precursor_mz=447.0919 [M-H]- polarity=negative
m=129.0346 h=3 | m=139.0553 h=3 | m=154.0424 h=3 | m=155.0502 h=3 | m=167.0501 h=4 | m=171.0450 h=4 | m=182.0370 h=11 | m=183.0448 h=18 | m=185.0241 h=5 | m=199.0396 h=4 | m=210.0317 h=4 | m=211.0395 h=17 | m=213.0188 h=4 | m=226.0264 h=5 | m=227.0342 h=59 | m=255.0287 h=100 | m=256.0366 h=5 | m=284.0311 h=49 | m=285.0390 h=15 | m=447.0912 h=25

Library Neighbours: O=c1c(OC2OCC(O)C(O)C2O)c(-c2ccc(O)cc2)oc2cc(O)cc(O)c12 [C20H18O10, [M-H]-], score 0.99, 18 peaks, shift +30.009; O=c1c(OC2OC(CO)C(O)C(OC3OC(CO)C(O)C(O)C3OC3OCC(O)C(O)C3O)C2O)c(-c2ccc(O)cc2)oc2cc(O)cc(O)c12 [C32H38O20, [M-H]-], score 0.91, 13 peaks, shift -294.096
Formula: C21H20O11
Fragments: 285.0390 C15H9O6-, 284.0311 C15H8O6-, 255.0287 C14H7O5-
Class: Phenylpropanoids and polyketides > Flavonoids > Flavonoid glycosides
Np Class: Shikimates and Phenylpropanoids / Flavonoids / Flavonols
Groups: phenol, alcohol, glycoside, benzene ring
Smiles: c1(-c2oc3cc(O)cc(O)c3c(=O)c2OC2OC(CO)C(O)C(O)C2O)ccc(O)cc1
Reported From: Camellia sinensis, Phaseolus vulgaris and 535 more
Instrument: Orbitrap ID-X, MSn scans merged into one pseudo-MS2
Collision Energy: NCE 20/40/45/60 merged
